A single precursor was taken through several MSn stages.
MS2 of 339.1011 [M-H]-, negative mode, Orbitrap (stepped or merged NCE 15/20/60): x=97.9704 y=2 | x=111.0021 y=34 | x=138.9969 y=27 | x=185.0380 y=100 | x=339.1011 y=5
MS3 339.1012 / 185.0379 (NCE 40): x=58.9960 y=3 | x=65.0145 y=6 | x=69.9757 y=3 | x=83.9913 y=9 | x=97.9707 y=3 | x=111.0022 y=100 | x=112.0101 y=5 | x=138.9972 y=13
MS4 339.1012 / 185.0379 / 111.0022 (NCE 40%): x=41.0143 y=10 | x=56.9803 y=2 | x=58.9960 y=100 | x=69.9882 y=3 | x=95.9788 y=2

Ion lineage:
C15H19N2O5S-, minus C8H10O3 gives C7H9N2O2S-, minus C3H6O2 gives C4H3N2S-
Question: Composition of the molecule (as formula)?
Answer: C15H20N2O5S
Question: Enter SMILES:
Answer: CCOC(=O)c1sc(NC(=O)C2CCCCC2C(=O)O)nc1C
Question: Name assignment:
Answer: 2-({[5-(ethoxycarbonyl)-4-methyl-1,3-thiazol-2-yl]amino}carbonyl)cyclohexanecarboxylic acid
